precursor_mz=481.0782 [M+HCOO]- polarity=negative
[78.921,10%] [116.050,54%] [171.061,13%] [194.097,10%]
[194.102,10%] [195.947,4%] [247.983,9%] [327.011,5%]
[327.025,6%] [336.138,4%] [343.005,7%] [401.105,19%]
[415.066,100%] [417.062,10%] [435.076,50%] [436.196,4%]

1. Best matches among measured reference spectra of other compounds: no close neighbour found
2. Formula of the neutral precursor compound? C20H22BrFN2O3
3. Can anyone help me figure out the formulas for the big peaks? 435.076 C20H21BrFN2O3-; 415.066 C20H20BrN2O3-; 116.050 C8H6N-
4. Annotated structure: COc1ccc(CNC(=O)C(c2ccccc2F)N2CCOCC2)cc1Br
5. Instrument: Bruker timsTOF Pro 2
6. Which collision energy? 20/40/60 eV combined
7. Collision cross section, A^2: 203.9
